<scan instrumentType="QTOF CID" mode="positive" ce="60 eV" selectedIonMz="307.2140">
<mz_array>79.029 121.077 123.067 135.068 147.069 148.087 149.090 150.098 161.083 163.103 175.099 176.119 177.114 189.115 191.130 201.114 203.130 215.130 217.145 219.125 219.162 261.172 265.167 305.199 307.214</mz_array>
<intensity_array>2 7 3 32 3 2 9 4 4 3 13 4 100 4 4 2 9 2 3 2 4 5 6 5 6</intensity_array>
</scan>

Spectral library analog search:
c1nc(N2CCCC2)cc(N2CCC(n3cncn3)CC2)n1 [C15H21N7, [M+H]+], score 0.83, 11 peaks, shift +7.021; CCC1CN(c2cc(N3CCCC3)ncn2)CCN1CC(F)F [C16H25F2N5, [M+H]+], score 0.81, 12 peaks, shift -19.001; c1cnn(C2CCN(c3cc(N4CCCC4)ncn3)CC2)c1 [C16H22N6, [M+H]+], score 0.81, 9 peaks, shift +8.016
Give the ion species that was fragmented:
[M+H]+
Neutral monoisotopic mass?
306.2056
Assigned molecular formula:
C16H26N4O2
Candidate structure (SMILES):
COCC1CN(c2cc(N3CCCC3)ncn2)CC(C)(C)O1
